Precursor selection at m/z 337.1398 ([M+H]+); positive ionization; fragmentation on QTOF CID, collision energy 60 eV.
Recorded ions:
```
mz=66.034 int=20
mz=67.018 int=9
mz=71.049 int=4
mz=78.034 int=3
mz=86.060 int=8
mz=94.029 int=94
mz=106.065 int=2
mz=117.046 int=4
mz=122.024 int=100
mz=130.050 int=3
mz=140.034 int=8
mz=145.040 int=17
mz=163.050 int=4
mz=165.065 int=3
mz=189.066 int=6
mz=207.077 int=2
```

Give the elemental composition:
C16H20N2O6
Best-matching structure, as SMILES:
O=C(O)CC1COCCN1C(=O)c1ccnc(OC2CCOC2)c1
